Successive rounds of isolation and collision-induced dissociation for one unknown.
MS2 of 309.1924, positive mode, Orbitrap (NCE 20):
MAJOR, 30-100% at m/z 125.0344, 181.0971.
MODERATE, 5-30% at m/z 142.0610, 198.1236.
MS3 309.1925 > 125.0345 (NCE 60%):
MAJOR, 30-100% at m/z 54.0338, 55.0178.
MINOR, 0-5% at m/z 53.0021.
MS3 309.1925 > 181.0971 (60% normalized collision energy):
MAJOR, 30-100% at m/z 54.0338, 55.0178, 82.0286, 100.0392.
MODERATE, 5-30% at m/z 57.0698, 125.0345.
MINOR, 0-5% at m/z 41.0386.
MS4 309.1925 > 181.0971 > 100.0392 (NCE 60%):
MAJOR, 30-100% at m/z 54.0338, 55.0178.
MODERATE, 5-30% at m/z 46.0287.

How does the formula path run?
C15H25N4O3+ -(C10H20N2O)-> C5H5N2O2+
C15H25N4O3+ -(C6H12N2O)-> C9H13N2O2+
ADDUCT	[M+H]+
FORMULA	C15H24N4O3
SMILES	CC(C)(C)n1cc(CNC(=O)NCC2CCC2)c(=O)[nH]c1=O
